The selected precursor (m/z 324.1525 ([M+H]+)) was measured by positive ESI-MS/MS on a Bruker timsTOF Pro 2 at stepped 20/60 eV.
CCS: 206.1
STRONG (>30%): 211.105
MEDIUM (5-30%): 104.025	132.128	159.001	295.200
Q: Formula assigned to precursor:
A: C16H20F2N3O2+
Q: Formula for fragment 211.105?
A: C11H13F2N2+
Q: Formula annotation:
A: C16H19F2N3O2
Q: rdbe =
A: 8
Q: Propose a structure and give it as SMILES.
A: CC(=O)N1CC(C(=O)N2CCN(c3cccc(F)c3F)CC2)C1
